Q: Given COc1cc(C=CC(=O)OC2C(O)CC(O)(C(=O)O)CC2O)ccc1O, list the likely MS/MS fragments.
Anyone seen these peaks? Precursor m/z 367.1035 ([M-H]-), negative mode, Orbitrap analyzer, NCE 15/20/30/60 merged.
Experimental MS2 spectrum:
67.0186 6 C4H3O-
93.0343 31 C6H5O-
134.0372 24 C8H6O2-
137.0244 4 C7H5O3-
155.0350 5 C7H7O4-
173.0453 100 C7H9O5-
193.0502 19 C10H9O4-
367.1015 5 C17H19O9-
